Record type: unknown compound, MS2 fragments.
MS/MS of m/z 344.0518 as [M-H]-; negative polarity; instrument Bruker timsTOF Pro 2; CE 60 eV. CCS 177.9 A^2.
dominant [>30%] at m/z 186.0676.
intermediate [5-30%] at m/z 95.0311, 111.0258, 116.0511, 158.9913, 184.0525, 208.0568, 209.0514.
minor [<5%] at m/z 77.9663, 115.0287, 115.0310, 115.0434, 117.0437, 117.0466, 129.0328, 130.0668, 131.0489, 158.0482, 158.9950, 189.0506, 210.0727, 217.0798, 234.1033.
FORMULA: C16H12FN3O3S
SMILES: N(c1cccc(-c2ccc(=O)[nH]n2)c1)S(=O)(=O)c1ccc(F)cc1
